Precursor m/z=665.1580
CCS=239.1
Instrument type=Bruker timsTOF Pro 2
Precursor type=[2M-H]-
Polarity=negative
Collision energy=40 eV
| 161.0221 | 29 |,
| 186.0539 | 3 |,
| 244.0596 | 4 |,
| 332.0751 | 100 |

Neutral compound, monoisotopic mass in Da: 333.0824
Determine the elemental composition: C14H14F3NO5
Which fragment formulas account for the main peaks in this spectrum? 332.0751 C14H13F3NO5-; 244.0596 C11H9F3NO2-; 186.0539 C9H7F3N-; 161.0221 C7H4F3O-
Identify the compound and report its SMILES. FC(F)(F)c1ccc(OCC(=O)N2CCOC(C(=O)O)C2)cc1
